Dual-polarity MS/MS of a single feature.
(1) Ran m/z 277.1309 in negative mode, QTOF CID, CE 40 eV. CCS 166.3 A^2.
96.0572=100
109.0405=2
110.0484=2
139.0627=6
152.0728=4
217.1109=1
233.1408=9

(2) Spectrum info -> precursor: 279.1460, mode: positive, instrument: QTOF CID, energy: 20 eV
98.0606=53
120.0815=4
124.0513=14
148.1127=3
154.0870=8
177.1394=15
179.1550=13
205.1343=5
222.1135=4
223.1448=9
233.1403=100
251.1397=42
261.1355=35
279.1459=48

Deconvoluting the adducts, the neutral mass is 278.1382 from 277.1309 as [M-H]-; 278.1387 from 279.1460 as [M+H]+.
{"formula": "C13H18N4O3", "fragments": "from the [M-H]- precursor, 233.1408 C12H17N4O-, 152.0728 C8H10NO2-, 139.0627 C5H7N4O-, 96.0572 C4H6N3-", "smiles": "N1(C(=O)c2nnn(C)c2C)CCC2(C(=O)O)CCCC12"}
